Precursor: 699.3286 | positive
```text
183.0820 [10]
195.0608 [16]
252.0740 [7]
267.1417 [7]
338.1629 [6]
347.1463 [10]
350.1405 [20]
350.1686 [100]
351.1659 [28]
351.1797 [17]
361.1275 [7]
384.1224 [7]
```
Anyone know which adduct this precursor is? [2M+H]+. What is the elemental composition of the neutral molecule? C18H21F2N3O2. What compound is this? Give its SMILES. COCC1CN(C(=O)c2cc(C)c(F)cc2F)CC1c1cnn(C)c1. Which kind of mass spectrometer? Bruker timsTOF Pro 2. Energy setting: 20 eV. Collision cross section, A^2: 262.1.
